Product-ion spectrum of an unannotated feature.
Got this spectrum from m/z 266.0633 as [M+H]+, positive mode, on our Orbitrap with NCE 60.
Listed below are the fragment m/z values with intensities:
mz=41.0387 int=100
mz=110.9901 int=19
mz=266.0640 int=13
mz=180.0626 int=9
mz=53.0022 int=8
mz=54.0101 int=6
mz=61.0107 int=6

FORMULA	C13H9F2NO3
SMILES	c1c(F)c(F)cc2c1c(=O)c(C(=O)O)cn2C1CC1
